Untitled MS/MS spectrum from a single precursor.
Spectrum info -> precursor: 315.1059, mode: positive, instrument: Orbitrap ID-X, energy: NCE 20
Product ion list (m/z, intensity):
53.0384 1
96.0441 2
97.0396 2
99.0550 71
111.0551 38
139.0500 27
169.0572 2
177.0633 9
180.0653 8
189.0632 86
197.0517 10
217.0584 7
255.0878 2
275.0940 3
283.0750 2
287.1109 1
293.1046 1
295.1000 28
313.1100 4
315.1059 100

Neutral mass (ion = [M+H]+): 315.1059 - 1.0073 = 314.0986 Da.
27 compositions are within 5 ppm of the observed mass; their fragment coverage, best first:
C14H17F2N2O2P -3.0 ppm, 94%
C13H13F3N4O2 -1.4 ppm, 93%
C10H14N6O6 +3.6 ppm, 87%
C8H19FN6O2S2 -2.8 ppm, 85%
Candidate C13H13F3N4O2 preferred (-1.4 ppm, RDBE 8); candidates such as C14H17F2N2O2P achieve the same coverage only with more heteroatom kinds.
Diagnostic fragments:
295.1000 C13H13F2N4O2+, loss of hydrogen fluoride (FH)
189.0632 C8H8F3N2+, loss of C5H6N2O2
139.0500 C6H7N2O2+, loss of C7H7F3N2
111.0551 C5H7N2O+, loss of C8H7F3N2O
99.0550 C4H7N2O+, loss of C9H7F3N2O
Observed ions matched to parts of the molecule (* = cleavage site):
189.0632 *Cn1nc(C(F)(F)F)cc1C1CC1
139.0500 *CC(=O)Nc1cc(C)on1
99.0550 *Nc1cc(C)on1
Structure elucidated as Cc1cc(NC(=O)Cn2nc(C(F)(F)F)cc2C2CC2)no1; its formula is C13H13F3N4O2.
